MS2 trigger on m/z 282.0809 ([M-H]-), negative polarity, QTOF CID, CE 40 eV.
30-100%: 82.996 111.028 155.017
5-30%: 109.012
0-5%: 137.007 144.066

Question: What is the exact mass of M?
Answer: 283.0878
Question: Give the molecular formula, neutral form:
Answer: C13H17NO4S
Question: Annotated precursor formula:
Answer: C13H16NO4S-
Question: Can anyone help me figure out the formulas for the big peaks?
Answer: 144.066 C6H10NO3-; 111.028 C6H7S-; 109.012 C6H5S-; 82.996 C4H3S-
Question: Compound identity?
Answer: 2-{4-[3-(thiophen-2-yl)propanoyl]morpholin-2-yl}acetic acid
Question: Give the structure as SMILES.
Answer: O=C(O)CC1CN(C(=O)CCc2cccs2)CCO1
